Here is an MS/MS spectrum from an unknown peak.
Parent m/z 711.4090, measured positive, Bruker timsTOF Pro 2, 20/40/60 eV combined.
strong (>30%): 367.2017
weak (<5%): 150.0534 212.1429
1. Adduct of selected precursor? [2M+Na]+
2. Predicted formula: C20H28N2O3
3. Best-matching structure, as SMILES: O=C(CN1CCCC1C(=O)O)NCC1(c2ccccc2)CCCCC1
